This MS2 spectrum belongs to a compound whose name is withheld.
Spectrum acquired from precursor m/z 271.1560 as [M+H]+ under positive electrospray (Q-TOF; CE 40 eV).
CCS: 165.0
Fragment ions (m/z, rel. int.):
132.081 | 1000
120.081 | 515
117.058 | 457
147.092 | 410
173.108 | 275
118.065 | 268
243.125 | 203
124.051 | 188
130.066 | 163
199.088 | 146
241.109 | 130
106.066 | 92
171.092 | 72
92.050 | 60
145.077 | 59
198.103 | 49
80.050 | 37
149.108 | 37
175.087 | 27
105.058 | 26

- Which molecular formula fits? C15H18N4O
- Write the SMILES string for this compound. N1(c2cc(OCC)ncn2)CCC(c2ccccn2)C1
- Record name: 4-ethoxy-6-[3-(pyridin-2-yl)pyrrolidin-1-yl]pyrimidine
